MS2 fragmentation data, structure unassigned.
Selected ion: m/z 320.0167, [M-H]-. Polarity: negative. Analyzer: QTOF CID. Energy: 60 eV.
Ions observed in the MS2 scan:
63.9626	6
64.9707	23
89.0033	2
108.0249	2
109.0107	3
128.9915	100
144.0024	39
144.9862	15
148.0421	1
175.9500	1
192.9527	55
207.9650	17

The [M-H]- assignment implies a neutral mass of 320.0167 + 1.0073 = 321.0240 Da.
Got 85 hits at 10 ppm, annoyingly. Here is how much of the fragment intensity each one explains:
C12H13ClFNO4S +0.6 ppm, 100%
C13H11N3O3S2 -0.6 ppm, 100%
C11H13FNO5PS +1.1 ppm, 100%
C10H12FN3O4S2 -4.2 ppm, 100%
C14H12NO4PS +4.7 ppm, 100%
Peak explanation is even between C12H13ClFNO4S and C13H11N3O3S2. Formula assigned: C12H13ClFNO4S (+0.6 ppm, RDBE 6).
Main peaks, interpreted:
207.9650 C6H4ClFNO2S-, loss of C6H8O2
192.9527 C6H3ClFO2S-, loss of C6H9NO2
128.9915 C6H3ClF-, loss of C6H9NO4S
64.9707 HO2S-, loss of C12H11ClFNO2
63.9626 O2S-, loss of C12H12ClFNO2
Cleaved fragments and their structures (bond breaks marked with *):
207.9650 *N(*)S(=O)(=O)c1cc(F)cc(Cl)c1
192.9527 *S(=O)(=O)c1cc(F)cc(Cl)c1
128.9915 *c1cc(F)cc(Cl)c1
What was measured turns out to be O=C(O)C1CCCN(S(=O)(=O)c2cc(F)cc(Cl)c2)C1, i.e. C12H13ClFNO4S.
